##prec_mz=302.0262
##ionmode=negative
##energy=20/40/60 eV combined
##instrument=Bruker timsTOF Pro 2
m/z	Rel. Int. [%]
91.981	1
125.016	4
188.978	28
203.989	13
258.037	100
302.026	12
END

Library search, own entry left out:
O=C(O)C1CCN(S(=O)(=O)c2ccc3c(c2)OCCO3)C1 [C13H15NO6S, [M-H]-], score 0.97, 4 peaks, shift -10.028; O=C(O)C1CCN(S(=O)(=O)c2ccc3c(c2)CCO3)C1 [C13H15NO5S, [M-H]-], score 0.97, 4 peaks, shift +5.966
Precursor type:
[M-H]-
Formulas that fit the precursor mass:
C12H14ClNO4S (+0.9 ppm), C16H8F3NS (+1.7 ppm), C8H12F2NO7P (+5.1 ppm), C10H11ClFN5OS (-7.3 ppm); 62 CHNOPSFCl formulas within 10 ppm
Deduce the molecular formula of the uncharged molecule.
C12H14ClNO4S
Contained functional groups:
carboxylic acid; sulfonamide; benzene ring; pyrrolidine; aryl chloride
2D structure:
Cc1c(Cl)cccc1S(=O)(=O)N1CCC(C(=O)O)C1
